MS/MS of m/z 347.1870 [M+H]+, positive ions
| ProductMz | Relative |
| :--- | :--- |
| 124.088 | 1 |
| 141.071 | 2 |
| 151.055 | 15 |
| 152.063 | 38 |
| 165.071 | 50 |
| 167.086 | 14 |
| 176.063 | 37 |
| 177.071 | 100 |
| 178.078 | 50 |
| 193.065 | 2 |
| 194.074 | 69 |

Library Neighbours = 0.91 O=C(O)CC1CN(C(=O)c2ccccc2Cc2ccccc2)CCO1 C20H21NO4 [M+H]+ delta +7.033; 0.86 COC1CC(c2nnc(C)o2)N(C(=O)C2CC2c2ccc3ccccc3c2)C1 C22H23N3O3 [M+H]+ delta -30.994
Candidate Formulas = C21H22N4O (+1.0 ppm), C11H20F2N10O (+2.2 ppm), C9H25F2N8O2P (-2.6 ppm), C11H28FN4O5P (+4.6 ppm), C18H28F2O2S (+5.5 ppm); 46 CHNOPSFCl formulas within 10 ppm
Formula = C21H22N4O
Smiles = CCc1nnc2n1CCN(C(=O)c1ccccc1Cc1ccccc1)C2
Instrument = Bruker timsTOF Pro 2
Collision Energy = 60 eV
Ccs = 176.3
